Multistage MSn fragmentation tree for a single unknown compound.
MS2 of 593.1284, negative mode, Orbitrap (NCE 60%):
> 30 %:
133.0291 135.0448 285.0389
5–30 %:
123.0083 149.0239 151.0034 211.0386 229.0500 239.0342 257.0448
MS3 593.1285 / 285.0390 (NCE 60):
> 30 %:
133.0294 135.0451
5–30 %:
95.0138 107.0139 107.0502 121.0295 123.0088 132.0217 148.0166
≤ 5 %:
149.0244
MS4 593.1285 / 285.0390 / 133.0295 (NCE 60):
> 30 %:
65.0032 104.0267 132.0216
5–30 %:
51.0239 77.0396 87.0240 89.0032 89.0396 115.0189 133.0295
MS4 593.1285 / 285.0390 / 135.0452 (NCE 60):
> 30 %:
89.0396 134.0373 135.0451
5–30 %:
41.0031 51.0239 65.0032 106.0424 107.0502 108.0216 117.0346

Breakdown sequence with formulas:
C30H25O13-, minus C15H16O7 gives C15H9O6-, minus C7H4O4 gives C8H5O2-
C30H25O13-, minus C15H16O7 gives C15H9O6-, minus C7H2O4 gives C8H7O2-
ADDUCT	[M-H]-
FORMULA	C30H26O13
SMILES	O=C(C=Cc1ccc(O)cc1)OCC1OC(Oc2ccc3c(=O)cc(-c4ccc(O)c(O)c4)oc3c2O)C(O)C(O)C1O
